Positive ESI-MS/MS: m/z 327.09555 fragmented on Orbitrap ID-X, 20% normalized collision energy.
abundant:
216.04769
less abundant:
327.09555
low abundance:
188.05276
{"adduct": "[M+H]+", "formula": "C18H15FN2OS", "smiles": "Cc1cc(SCC(=O)Nc2ccccc2F)nc2ccccc12"}
